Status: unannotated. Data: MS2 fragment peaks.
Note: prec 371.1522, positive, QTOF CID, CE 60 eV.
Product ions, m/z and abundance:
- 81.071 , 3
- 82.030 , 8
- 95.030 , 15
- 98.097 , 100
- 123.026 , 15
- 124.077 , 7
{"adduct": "[M+H]+", "formula": "C19H19FN4O3", "smiles": "n1occc1CC(=O)N1CCCCCC1c1noc(-c2ccc(F)cc2)n1"}
